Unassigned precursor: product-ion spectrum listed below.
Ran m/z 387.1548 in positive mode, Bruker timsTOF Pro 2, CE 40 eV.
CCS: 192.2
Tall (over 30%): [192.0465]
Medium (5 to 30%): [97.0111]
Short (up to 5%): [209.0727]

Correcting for [M+H]+, the parent compound comes out at 387.1548 - 1.0073 = 386.1475 Da.
Mass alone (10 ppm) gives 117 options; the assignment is C21H23FN2O2S, error +2.8 ppm, RDBE 11.
Peak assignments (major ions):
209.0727 C10H10FN2O2+, loss of C11H14S
192.0465 C10H7FNO2+, loss of C11H17NS
97.0111 C5H5S+, loss of C16H19FN2O2
These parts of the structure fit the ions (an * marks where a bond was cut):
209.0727 *NC(=O)c1cc2c(cc1F)NC(=O)CC2
192.0465 *C(=O)c1cc2c(cc1F)NC(=O)CC2
Which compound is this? 7-fluoro-2-oxo-N-{[1-(thiophen-2-yl)cyclohexyl]methyl}-1,2,3,4-tetrahydroquinoline-6-carboxamide, C21H23FN2O2S, SMILES O=C1CCc2cc(C(=O)NCC3(c4cccs4)CCCCC3)c(F)cc2N1.
